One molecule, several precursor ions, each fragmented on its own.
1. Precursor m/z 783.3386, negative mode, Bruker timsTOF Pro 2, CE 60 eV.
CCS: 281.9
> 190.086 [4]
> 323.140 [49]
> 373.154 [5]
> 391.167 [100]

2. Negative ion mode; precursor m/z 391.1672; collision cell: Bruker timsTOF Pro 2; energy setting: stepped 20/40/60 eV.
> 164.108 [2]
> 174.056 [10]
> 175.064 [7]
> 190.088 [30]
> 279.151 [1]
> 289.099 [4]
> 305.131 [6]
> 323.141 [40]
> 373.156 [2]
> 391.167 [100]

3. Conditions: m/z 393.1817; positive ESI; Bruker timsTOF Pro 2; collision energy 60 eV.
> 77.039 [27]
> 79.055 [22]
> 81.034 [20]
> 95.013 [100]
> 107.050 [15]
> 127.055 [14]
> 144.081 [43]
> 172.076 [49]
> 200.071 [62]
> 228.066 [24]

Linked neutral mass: 392.1729 from 783.3386 as [2M-H]-, 392.1745 from 391.1672 as [M-H]-, 392.1744 from 393.1817 as [M+H]+
{"formula": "C23H24N2O4", "fragments": "from the [M+H]+ precursor, 200.071 C12H10NO2+, 172.076 C11H10NO+, 144.081 C10H10N+, 95.013 C5H3O2+, 77.039 C6H5+", "smiles": "Cc1ccc(C(=O)Nc2cc(C(C)(C)C)ccc2O)cc1NC(=O)c1ccco1"}
